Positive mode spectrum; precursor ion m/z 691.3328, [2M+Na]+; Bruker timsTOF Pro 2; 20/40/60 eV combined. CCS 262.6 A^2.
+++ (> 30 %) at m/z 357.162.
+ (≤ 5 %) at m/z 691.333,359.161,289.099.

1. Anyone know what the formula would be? C18H26N2O2S
